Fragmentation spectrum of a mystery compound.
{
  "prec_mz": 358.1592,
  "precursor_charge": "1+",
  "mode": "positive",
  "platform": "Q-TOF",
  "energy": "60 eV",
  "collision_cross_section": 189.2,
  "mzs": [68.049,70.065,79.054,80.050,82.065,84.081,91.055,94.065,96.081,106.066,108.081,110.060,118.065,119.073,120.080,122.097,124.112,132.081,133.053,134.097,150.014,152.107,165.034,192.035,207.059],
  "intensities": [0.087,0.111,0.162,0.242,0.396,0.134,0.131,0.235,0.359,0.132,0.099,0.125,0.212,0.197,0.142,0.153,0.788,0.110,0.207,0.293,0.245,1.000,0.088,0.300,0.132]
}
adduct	[M+H]+
fragments	192.035 C9H8N2OS+; 152.107 C9H14NO+; 134.097 C9H12N+; 124.112 C8H14N+; 96.081 C6H10N+; 94.065 C6H8N+; 82.065 C5H8N+; 80.050 C5H6N+
formula	C19H23N3O2S
smiles	COc1ccccc1-c1csc(NC(=O)C2CCN(C3CC3)CC2)n1
name	1-cyclopropyl-N-[4-(2-methoxyphenyl)-1,3-thiazol-2-yl]piperidine-4-carboxamide
